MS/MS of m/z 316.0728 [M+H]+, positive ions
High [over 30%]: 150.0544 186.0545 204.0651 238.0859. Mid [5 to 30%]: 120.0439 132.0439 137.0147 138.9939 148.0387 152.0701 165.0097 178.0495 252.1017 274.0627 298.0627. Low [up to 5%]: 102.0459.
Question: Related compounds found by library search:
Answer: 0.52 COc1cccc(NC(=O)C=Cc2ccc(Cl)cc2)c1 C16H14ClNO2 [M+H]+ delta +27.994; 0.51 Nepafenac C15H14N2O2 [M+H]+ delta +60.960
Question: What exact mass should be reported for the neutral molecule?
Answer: 315.0662
Question: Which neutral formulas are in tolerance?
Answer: C15H10FN3O4 (0.0 ppm), C11H15ClN5O2P (+1.1 ppm), C17H14ClNO3 (-2.2 ppm), C11H14F4NO3P (+2.5 ppm), C12H11F2N3O5 (-3.7 ppm); 33 CHNOPSFCl formulas within 5 ppm
Question: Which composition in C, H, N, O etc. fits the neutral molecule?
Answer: C17H14ClNO3
Question: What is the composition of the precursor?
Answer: C17H15ClNO3+
Question: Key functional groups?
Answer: lactam; benzene ring; aryl chloride
Question: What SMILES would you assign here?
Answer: O=C1CC(c2ccccc2Cl)c2cc3c(cc2N1)OCCO3
Question: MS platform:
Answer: Orbitrap ID-X
Question: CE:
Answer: 60% (normalized)
